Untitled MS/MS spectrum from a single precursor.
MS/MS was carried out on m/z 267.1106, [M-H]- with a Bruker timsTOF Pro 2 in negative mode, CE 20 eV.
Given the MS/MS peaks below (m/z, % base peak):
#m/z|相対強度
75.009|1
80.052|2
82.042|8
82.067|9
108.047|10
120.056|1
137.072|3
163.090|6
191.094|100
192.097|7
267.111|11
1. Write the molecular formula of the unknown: C11H16N4O4
2. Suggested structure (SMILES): COCC1(C(=O)O)CCCN1C(=O)c1cnnn1C
3. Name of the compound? 2-(methoxymethyl)-1-(1-methyl-1H-1,2,3-triazole-5-carbonyl)pyrrolidine-2-carboxylic acid
